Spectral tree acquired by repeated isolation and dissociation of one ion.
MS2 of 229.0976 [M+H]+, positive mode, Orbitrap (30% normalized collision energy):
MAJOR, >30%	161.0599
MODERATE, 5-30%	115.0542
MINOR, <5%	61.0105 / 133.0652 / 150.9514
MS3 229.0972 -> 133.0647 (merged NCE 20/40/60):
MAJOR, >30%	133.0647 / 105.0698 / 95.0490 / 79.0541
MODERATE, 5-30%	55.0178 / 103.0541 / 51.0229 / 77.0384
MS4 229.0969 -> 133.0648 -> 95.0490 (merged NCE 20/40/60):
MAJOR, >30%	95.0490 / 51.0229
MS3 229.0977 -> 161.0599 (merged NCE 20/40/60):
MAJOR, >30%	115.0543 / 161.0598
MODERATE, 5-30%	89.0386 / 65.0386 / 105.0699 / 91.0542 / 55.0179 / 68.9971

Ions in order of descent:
C13H13N2O2+ -(C4H4N2O)-> C9H9O+ -(C3H2)-> C6H7O+
C13H13N2O2+ -(C3H4N2)-> C10H9O2+
Top-ranked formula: C13H12N2O2. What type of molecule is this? Cinnamic acids and derivatives / Cinnamic acids. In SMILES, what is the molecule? C(=CC(=O)O)c1ccc(Cn2ccnc2)cc1. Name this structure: ozagrel.
